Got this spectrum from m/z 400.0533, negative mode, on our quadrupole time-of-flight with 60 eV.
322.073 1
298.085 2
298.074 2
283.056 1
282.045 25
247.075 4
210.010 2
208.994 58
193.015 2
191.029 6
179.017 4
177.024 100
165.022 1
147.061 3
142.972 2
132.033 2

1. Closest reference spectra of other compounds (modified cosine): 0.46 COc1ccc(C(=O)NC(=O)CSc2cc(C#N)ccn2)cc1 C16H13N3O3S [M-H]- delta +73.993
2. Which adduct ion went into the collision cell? [M-H]-
3. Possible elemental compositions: C11H18Cl2FN7O2S (+0.5 ppm), C19H16ClN3O3S (+1.2 ppm), C13H11F3N7O3P (-1.8 ppm), C12H10ClF6N7 (+3.8 ppm), C10H15F4NO11 (+6.1 ppm); 212 CHNOPSFCl formulas within 10 ppm
4. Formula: C19H16ClN3O3S
5. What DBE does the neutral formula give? 13
6. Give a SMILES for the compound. c1c(Cl)cccc1-n1ccnc(SCC(=O)Nc2cccc(OC)c2)c1=O
7. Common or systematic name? 2-{[4-(3-chlorophenyl)-3-oxo-3,4-dihydropyrazin-2-yl]sulfanyl}-N-(3-methoxyphenyl)acetamide
